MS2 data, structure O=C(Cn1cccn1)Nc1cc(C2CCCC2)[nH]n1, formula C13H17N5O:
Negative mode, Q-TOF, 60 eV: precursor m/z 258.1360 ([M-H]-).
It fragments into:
- +++, above 30% of base peak: 147.044 [C7H5N3O-]; 150.104 [C8H12N3-]; 176.086 [C9H10N3O-]
- ++, 5-30%: 67.031 [C3H3N2-]; 107.028 [C5H3N2O-]; 108.056 [C5H6N3-]; 121.030 [C5H3N3O-]; 134.036 [C6H4N3O-]
Ion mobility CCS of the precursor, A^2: 167.0
